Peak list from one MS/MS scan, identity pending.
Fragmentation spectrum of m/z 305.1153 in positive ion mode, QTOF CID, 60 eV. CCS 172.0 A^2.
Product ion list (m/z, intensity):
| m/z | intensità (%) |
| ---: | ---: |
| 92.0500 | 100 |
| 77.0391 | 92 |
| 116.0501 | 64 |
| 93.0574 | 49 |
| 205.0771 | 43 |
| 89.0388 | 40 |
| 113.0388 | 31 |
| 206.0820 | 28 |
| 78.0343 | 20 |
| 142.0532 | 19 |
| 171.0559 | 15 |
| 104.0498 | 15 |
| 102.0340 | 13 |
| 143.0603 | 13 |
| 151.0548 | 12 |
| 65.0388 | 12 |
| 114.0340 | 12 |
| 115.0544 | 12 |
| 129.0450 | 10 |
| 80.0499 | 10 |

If [M+H]+ is correct, the neutral compound is 305.1153 - 1.0073 = 304.1080 Da.
Elemental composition C16H12N6O (+2.5 ppm, RDBE 14), picked from 51 formulas within 10 ppm.
Product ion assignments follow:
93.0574 C6H7N+, loss of C10H6N5O
92.0500 C6H6N+, loss of C10H7N5O
80.0499 C5H6N+, loss of C11H7N5O
78.0343 C5H4N+, loss of C11H9N5O
77.0391 C6H5+, loss of C10H8N6O; phenyl
This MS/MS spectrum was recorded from n1ccccc1Cn1nnc2c(cnn2-c2ccccc2)c1=O, which has the formula C16H12N6O.
